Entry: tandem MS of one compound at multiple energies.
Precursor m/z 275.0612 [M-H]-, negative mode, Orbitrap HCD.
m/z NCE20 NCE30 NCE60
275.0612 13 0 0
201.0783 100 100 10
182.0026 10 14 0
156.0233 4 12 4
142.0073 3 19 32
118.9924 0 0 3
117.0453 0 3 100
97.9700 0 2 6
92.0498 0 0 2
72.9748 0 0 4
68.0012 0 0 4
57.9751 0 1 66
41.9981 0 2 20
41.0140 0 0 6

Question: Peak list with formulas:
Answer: 182.0026 C6H4N3O2S-, 156.0233 C5H6N3OS-, 142.0073 C4H4N3OS-, 57.9751 CNS-, 41.9981 CNO-
Question: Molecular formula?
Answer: C12H12N4O2S
Question: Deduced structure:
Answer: Cc1n[nH]c(SCC(=O)Nc2ccccc2)nc1=O
Question: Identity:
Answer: 2-[(5-hydroxy-6-methyl-1,2,4-triazin-3-yl)sulfanyl]-N-phenylacetamide
